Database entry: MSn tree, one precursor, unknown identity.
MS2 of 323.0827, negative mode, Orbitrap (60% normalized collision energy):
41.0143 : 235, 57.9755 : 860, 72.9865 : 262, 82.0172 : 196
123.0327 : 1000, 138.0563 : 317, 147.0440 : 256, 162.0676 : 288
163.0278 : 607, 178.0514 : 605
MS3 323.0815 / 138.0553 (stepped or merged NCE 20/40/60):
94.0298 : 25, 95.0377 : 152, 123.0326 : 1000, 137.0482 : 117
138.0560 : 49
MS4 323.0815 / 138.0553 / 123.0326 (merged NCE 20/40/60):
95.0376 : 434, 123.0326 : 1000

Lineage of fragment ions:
C13H15N4O4S-, minus C6H7N3O2S gives C7H8NO2-, minus CH3 gives C6H5NO2-
Adduct	[M-H]-
Formula	C13H16N4O4S
Smiles	COCc1nnc(NC(=O)Cn2cc(OC)c(=O)cc2C)s1
Name	2-(5-methoxy-2-methyl-4-oxopyridin-1(4H)-yl)-N-(5-(methoxymethyl)-1,3,4-thiadiazol-2-yl)acetamide
